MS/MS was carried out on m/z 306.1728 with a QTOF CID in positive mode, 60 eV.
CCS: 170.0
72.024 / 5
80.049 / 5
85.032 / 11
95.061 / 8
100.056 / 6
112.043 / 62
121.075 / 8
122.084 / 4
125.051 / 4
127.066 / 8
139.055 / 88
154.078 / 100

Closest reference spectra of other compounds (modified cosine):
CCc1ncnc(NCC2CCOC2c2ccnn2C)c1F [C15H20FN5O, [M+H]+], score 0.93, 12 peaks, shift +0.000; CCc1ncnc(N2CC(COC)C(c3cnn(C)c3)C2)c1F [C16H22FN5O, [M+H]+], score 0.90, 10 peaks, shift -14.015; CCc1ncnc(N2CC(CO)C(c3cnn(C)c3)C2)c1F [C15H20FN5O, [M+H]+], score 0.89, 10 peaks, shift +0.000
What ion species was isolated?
[M+H]+
Monoisotopic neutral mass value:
305.1652
Possible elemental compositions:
C15H20FN5O (+1.1 ppm), C14H25ClFN3O (-4.9 ppm), C15H25F2NOS (+9.9 ppm); 18 CHNOPSFCl formulas within 10 ppm
Formula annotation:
C15H20FN5O
Detected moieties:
pyrazole, pyrimidine, aryl fluoride
Structure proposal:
CCc1ncnc(NCC2CCOC2c2cnn(C)c2)c1F
